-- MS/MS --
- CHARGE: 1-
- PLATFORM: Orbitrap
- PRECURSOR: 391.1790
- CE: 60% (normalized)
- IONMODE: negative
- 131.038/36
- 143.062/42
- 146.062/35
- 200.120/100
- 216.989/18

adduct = [M-H]-
formula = C22H24N4O3
fragments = 200.120 C12H14N3-; 146.062 C9H8NO-; 143.062 C9H7N2-; 131.038 C8H5NO-
smiles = COc1cccc(C(=O)NCC(=O)N2CCC(c3c[nH]c4ncccc34)CC2)c1
